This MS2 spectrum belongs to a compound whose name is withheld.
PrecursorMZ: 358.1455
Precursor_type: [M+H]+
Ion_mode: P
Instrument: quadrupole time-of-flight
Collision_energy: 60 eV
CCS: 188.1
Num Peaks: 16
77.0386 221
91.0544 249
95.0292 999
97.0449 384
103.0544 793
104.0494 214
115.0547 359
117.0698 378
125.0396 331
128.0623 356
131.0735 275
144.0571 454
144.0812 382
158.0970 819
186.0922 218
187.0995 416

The [M+H]+ assignment implies a neutral mass of 358.1455 - 1.0073 = 357.1382 Da.
formula_candidates=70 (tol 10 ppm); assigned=C20H20FNO4; error=+1.6 ppm; rdbe=11
Peak-by-peak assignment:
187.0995 C12H13NO+, loss of C8H8FO3
158.0970 C11H12N+, loss of C9H9FO4
144.0571 C10H8O+, loss of C10H13FNO3
103.0544 C8H7+, loss of C12H14FNO4
95.0292 C6H4F+, loss of C14H17NO4
Product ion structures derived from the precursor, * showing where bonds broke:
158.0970 *N1CCC(*)(c2ccccc2)CC1
95.0292 *c1ccc(F)cc1
Final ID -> O=C(COc1ccc(F)cc1)N1CCC(C(=O)O)(c2ccccc2)CC1 | C20H20FNO4
